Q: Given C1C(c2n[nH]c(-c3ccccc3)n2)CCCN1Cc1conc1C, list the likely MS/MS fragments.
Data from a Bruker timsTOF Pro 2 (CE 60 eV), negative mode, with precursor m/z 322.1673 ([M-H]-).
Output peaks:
115.042 [5]
142.066 [3]
157.065 [48]
158.072 [59] = C9H8N3-
170.072 [100] = C10H8N3-
182.060 [5]
183.077 [16] = C11H9N3-
184.085 [9] = C11H10N3-
196.088 [11] = C12H10N3-
197.086 [6]
225.115 [10] = C13H13N4-
227.131 [55]
